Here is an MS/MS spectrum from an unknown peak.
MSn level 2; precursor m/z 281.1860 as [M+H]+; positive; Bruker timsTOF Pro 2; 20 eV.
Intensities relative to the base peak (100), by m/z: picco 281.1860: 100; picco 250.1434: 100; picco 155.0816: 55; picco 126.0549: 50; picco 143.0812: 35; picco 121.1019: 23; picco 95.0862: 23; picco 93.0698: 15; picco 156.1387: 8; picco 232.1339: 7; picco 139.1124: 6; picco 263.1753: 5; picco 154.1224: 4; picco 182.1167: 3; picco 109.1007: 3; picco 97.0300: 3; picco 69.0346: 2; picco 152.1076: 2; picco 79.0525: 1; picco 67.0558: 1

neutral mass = 280.1787
precursor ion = C15H25N2O3+
fragments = 250.1434 C14H20NO3+, 156.1387 C9H18NO+, 155.0816 C7H11N2O2+, 143.0812 C6H11N2O2+, 126.0549 C6H8NO2+, 121.1019 C9H13+, 95.0862 C7H11+, 93.0698 C7H9+
neutral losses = CH5N (methylamine) to 250.1434
formula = C15H24N2O3
rdbe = 5
groups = amide, pyrrolidine
smiles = CC1N(C(=O)C2(C(=O)NC)CC2)CCC12CCOCC2
